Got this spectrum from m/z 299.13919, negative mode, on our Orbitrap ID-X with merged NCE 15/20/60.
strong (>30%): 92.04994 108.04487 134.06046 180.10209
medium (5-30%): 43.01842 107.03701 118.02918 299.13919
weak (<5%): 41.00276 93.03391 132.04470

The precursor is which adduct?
[M-H]-
Fragment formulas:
180.10209 C10H14NO2-; 134.06046 C8H8NO-; 92.04994 C6H6N-
Proposed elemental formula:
C17H20N2O3
Compound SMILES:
CCOCCOc1ccccc1NC(=O)Nc1ccccc1
